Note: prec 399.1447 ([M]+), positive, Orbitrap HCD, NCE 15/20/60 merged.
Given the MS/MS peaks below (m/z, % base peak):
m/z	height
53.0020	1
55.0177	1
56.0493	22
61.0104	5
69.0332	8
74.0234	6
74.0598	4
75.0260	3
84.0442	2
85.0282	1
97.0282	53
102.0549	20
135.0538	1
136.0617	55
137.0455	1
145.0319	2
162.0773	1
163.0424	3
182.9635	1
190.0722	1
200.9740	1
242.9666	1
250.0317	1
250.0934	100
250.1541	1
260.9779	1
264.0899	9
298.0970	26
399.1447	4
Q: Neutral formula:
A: C15H23N6O5S+
Q: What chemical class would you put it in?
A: Nucleosides, nucleotides, and analogues > 5-deoxyribonucleosides > 5-deoxy-5-thionucleosides
Q: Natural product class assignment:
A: Carbohydrates; Nucleosides
Q: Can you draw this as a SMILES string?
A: C[S+](CCC(N)C(=O)O)CC1OC(n2cnc3c(N)ncnc32)C(O)C1O
Q: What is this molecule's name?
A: S-adenosyl-L-methionine
Q: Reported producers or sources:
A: Homo sapiens, Arabidopsis thaliana
